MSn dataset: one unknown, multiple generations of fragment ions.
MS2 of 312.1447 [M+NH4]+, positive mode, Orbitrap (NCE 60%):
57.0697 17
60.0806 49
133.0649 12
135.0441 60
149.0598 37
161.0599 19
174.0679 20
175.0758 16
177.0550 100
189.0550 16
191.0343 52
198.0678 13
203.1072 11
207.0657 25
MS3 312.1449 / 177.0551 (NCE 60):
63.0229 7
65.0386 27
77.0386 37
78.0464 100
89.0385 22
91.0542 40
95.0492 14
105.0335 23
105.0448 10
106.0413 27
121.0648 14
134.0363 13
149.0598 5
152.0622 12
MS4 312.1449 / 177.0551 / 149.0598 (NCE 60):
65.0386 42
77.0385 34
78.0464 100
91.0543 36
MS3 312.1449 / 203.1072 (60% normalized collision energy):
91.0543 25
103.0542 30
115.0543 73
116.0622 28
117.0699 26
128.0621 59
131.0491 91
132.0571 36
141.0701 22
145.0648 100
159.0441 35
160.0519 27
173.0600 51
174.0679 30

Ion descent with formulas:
C15H22NO6+, minus C5H13NO3 gives C10H9O3+, minus CO gives C9H9O2+
C15H22NO6+, minus C2H7NO4 gives C13H15O2+
{"formula": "C15H18O6", "class": "Phenylpropanoids and polyketides > Isocoumarins and derivatives", "smiles": "c1c(OC)cc2cc(CC(O)CC(C)O)oc(=O)c2c1O", "name": "3-(2,4-dihydroxypentyl)-8-hydroxy-6-methoxyisochromen-1-one"}
